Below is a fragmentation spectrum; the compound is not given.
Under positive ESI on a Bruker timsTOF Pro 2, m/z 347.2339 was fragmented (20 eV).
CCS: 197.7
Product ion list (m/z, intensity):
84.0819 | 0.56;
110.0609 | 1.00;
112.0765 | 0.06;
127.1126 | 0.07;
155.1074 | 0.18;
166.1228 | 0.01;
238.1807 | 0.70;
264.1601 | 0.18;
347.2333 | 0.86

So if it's [M+H]+, the molecule itself is 347.2339 - 1.0073 = 346.2266 Da.
Of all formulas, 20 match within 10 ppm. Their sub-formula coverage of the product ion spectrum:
C20H30N2O3 +2.8 ppm, 100%
C15H31ClN6O +5.3 ppm, 100%
C14H31N6O2P +5.8 ppm, 100%
Coverage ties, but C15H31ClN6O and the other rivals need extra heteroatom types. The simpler C20H30N2O3 is right (+2.8 ppm; RDBE 7).
Working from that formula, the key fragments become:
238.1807 C14H24NO2+, loss of C6H7NO
155.1074 C9H15O2+, loss of C11H16N2O
127.1126 C8H15O+, loss of C12H16N2O2
112.0765 C6H10NO+, loss of C14H21NO2
110.0609 C6H8NO+, loss of C14H23NO2
84.0819 C5H10N+, loss of C15H21NO3; tetrahydropyridinium (piperidine type)
For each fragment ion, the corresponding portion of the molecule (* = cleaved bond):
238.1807 *C1CCN(C(=O)C2CCCOC2C(C)C)CC1
155.1074 *C(=O)C1CCCOC1C(C)C
127.1126 *C1CCCOC1C(C)C
112.0765 *C(=O)N1CCC(*)CC1
Conclusion: 3-methyl-4-({1-[2-(propan-2-yl)oxane-3-carbonyl]piperidin-4-yl}oxy)pyridine, C20H30N2O3, Cc1cnccc1OC1CCN(C(=O)C2CCCOC2C(C)C)CC1.
